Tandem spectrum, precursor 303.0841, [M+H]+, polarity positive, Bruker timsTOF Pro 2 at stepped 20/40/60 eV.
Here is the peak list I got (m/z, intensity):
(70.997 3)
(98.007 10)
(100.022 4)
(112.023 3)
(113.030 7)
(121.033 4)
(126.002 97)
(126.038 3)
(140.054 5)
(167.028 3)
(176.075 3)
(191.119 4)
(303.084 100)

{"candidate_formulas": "C7H13F3N6O2S (-1.5 ppm), C11H14F4O5 (-3.0 ppm), C12H18N2O3S2 (+3.1 ppm), C11H21Cl2FN2S (-6.1 ppm), C20H11FO2 (+8.3 ppm); 59 CHNOPSFCl formulas within 10 ppm", "formula": "C12H18N2O3S2", "smiles": "Cc1ncsc1C(=O)N(C(C)CS(C)(=O)=O)C1CC1"}
